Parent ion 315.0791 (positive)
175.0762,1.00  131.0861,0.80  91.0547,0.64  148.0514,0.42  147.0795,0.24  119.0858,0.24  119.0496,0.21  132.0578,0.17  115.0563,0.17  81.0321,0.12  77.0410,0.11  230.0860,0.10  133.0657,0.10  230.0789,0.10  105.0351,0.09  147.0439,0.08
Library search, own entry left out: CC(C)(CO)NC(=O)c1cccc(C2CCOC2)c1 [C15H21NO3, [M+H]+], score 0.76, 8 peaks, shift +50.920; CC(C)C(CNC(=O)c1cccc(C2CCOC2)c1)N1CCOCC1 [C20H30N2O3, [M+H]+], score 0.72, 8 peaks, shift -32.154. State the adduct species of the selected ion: [M+H-CH3OH]+. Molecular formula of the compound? C17H18N2O4S. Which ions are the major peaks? 175.0762 C11H11O2+, 148.0514 C9H8O2+, 131.0861 C10H11+. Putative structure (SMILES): CCCc1cc(=O)oc2cc(Oc3nc(C(C)OC)ns3)ccc12. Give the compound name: 7-{[3-(1-methoxyethyl)-1,2,4-thiadiazol-5-yl]oxy}-4-propyl-2H-chromen-2-one. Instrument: Bruker timsTOF Pro 2. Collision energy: 40 eV. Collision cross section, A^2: 178.1.
